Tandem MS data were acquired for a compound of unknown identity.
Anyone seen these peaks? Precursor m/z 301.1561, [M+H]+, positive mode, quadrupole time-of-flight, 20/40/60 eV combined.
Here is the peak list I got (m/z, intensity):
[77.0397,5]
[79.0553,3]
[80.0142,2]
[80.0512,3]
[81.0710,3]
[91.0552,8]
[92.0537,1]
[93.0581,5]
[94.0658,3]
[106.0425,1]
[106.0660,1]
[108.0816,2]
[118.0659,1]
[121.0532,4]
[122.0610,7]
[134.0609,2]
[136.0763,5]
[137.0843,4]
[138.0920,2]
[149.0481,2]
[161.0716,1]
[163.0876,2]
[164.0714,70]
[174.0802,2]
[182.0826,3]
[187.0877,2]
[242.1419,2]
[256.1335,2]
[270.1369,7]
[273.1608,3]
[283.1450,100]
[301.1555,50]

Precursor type [M+H]+; M(neutral) = 301.1561 - 1.0073 = 300.1488 Da.
Within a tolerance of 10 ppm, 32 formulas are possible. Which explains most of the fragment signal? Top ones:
C14H21FN2O4 +1.0 ppm, 98%
C10H20N8OS +2.5 ppm, 98%
C17H20N2O3 +4.8 ppm, 99%
C10H17FN8O2 +9.9 ppm, 98%
Best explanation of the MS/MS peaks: C17H20N2O3 (+4.8 ppm, RDBE 9).
Product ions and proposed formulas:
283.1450 C17H19N2O2+, loss of water (H2O)
270.1369 C16H18N2O2+, loss of CH3O
164.0714 C9H10NO2+, loss of C8H11NO
137.0843 C8H11NO+, loss of C9H10NO2
136.0763 C8H10NO+, loss of C9H11NO2
122.0610 C7H8NO+, loss of C10H13NO2
93.0581 C6H7N+, loss of C11H14NO3
91.0552 C7H7+, loss of C10H14N2O3
77.0397 C6H5+, loss of C11H16N2O3; phenyl
The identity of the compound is COc1ccc(C)cc1NC(=O)c1noc2c1CCCCC2, formula C17H20N2O3.
